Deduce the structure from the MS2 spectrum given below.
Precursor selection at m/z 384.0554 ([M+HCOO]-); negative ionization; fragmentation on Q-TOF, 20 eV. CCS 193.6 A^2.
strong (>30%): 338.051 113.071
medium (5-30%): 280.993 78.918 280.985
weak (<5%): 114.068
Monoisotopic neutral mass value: 339.0582
Identify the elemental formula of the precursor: C15H19BrN3O4-
Peak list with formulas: 338.051 C14H17BrN3O2-; 280.993 C11H10BrN2O2-; 113.071 C5H9N2O-; 78.918 Br-
Label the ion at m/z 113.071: C5H9N2O-
Losses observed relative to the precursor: CH2O2 (formic acid from the adduct) to 338.051
Notable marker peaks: 78.918 = bromide
Molecular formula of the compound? C14H18BrN3O2
Rings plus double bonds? 7
Which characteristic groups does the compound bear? amide, urea, benzene ring, aryl bromide
Exam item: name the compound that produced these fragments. 2-({[(2-bromo-3-methylphenyl)methyl]carbamoyl}amino)-N-(prop-2-en-1-yl)acetamide
2D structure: C=CCNC(=O)CNC(=O)NCc1cccc(C)c1Br
